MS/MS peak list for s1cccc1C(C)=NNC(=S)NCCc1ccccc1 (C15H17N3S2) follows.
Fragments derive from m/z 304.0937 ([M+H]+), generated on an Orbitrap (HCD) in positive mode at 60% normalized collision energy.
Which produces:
S (>30%): 97.0102 105.0695 [C8H9+] 110.0055 [C5H4NS+] 124.0211 [C6H6NS+] 125.0289 [C6H7NS+] 126.0367 [C6H8NS+]
M (5-30%): 42.0336 [C2H4N+] 57.0444 [C2H5N2+] 79.0538 [C6H7+] 80.0491 85.0102 [C4H5S+] 103.0537 [C8H7+] 130.0648 135.0258 136.0337 183.0043 [C7H7N2S2+]
W (<5%): 74.0055 [C2H4NS+] 84.0024 [C4H4S+] 114.9667
